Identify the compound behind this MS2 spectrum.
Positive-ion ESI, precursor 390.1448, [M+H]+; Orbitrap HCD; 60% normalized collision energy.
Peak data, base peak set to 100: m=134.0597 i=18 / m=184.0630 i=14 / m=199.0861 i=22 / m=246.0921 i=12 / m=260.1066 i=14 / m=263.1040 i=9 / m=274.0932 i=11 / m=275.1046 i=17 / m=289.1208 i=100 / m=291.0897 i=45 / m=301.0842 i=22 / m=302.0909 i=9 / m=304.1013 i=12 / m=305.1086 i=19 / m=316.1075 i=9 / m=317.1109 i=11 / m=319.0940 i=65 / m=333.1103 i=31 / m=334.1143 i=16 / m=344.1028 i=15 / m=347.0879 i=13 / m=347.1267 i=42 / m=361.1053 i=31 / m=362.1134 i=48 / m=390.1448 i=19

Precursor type [M+H]+; M(neutral) = 390.1448 - 1.0073 = 389.1375 Da.
Neutral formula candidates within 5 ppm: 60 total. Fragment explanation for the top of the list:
C22H19N3O4 -0.1 ppm, 87%
C20H21F2N3OS +0.5 ppm, 87%
C10H19F4N9OS +1.5 ppm, 87%
C14H23N5O6S +1.6 ppm, 86%
C12H25F2N5O3S2 +2.1 ppm, 81%
Candidate C22H19N3O4 preferred (-0.1 ppm, RDBE 15); candidates such as C20H21F2N3OS achieve the same coverage only with more heteroatom kinds.
The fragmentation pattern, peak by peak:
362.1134 C20H16N3O4+, loss of ethylene (C2H4)
361.1053 C20H15N3O4+, loss of C2H5
344.1028 C20H14N3O3+, loss of ethanol (C2H6O)
316.1075 C19H14N3O2+, loss of C3H6O2
302.0909 C18H12N3O2+, loss of C4H8O2
Which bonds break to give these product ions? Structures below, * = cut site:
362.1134 *Oc1ccc(-c2[nH]nc3nc(-c4cccc(OC)c4)cc(C(=O)O)c23)cc1
361.1053 *Oc1ccc(-c2[nH]nc3nc(-c4cccc(OC)c4)cc(C(=O)O)c23)cc1
344.1028 *c1ccc(-c2[nH]nc3nc(-c4cccc(OC)c4)cc(C(=O)O)c23)cc1
316.1075 *Oc1ccc(-c2[nH]nc3nc(-c4cccc(OC)c4)cc(*)c23)cc1
These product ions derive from CCOc1ccc(-c2[nH]nc3nc(-c4cccc(OC)c4)cc(C(=O)O)c23)cc1, molecular formula C22H19N3O4.
